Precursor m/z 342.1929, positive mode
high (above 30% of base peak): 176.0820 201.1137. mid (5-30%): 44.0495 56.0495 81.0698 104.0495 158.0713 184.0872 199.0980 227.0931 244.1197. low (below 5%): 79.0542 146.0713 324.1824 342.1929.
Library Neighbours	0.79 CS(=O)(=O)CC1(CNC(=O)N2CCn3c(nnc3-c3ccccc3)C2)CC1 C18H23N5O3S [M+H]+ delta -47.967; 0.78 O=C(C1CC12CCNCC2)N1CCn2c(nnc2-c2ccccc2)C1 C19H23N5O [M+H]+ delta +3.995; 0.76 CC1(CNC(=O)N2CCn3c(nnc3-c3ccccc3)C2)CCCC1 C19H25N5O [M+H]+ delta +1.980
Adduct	[M+H]+
Formula	C18H23N5O2
Fragments	244.1197 C12H14N5O+; 201.1137 C11H13N4+; 158.0713 C9H8N3+; 81.0698 C6H9+; 44.0495 C2H6N+
Rdbe	10
Smiles	C1c2nnc(-c3ccccc3)n2CCN1C(=O)NC1CCC(O)CC1
Name	3-phenyl-N-[(1r,4r)-4-hydroxycyclohexyl]-5H,6H,7H,8H-[1,2,4]triazolo[4,3-a]pyrazine-7-carboxamide
Instrument	Orbitrap ID-X
Collision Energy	NCE 45%
